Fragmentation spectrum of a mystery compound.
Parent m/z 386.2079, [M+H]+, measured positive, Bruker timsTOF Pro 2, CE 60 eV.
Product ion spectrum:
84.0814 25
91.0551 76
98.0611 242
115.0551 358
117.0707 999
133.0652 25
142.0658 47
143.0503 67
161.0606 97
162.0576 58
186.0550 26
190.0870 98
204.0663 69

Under [M+H]+, neutral M equals 386.2079 - 1.0073 = 385.2006 Da.
Mass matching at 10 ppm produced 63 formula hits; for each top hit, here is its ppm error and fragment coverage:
C21H27N3O4 +1.2 ppm, 100%
C15H28N7O3P +3.9 ppm, 100%
C14H24FN9O3 +5.2 ppm, 100%
Rather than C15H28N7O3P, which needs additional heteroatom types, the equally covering C21H27N3O4 is selected (+1.2 ppm, RDBE 10).
Sub-formulas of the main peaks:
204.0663 C11H10NO3+, loss of C10H18N2O
190.0870 C11H12NO2+, loss of C10H16N2O2
161.0606 C10H9O2+, loss of C11H19N3O2
117.0707 C9H9+, loss of C12H19N3O4
115.0551 C9H7+, loss of C12H21N3O4
98.0611 C5H8NO+, loss of C16H20N2O3
91.0551 C7H7+, loss of C14H21N3O4; benzyl/tropylium
Bond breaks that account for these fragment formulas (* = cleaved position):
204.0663 *C(=O)N1CCc2c(cccc2C(=O)O)C1
190.0870 *C(=O)c1cccc2c1CCN(C(*)=O)C2
161.0606 *CCc1c(C*)cccc1C(=O)O
98.0611 *C(=O)N1CCCC1
ID: O=C(O)c1cccc2c1CCN(C(=O)C1CCCN(C(=O)N3CCCC3)C1)C2  FORMULA: C21H27N3O4
